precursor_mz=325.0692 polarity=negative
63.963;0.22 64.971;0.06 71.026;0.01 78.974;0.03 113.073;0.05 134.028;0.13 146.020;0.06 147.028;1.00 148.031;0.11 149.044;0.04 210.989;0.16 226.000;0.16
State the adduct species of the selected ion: [M-H]-. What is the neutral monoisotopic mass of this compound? 326.0759. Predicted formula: C14H18N2O3S2. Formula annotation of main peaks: 226.000 C9H8NO2S2-; 147.028 C9H7S-; 63.963 O2S-. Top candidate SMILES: Cc1sc2ccccc2c1S(=O)(=O)NC(C(N)=O)C(C)C. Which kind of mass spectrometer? Bruker timsTOF Pro 2. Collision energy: 40 eV. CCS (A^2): 168.8.
